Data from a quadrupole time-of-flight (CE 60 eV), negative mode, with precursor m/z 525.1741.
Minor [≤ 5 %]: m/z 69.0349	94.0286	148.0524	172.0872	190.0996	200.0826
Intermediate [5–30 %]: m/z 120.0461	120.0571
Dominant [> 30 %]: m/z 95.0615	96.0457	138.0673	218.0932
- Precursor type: [2M-H]-
- Suggest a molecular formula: C12H13N3O4
- Identify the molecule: 5-{[(5-ethyl-1H-pyrazol-3-yl)formamido]methyl}furan-2-carboxylic acid
- Structure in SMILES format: c1(C(=O)NCc2ccc(C(=O)O)o2)cc(CC)[nH]n1
